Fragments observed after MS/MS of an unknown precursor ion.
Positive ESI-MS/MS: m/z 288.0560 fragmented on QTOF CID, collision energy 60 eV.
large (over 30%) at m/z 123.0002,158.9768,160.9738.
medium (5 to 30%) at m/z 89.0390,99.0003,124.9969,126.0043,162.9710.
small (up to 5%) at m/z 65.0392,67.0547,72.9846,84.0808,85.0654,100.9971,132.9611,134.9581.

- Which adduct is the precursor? [M+H]+
- What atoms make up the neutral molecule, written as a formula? C13H15Cl2NO2
- What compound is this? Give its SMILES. O=C(Cc1ccc(Cl)cc1Cl)NCC1CCCO1
- Assigned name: 2-(2,4-dichlorophenyl)-N-[(oxolan-2-yl)methyl]acetamide
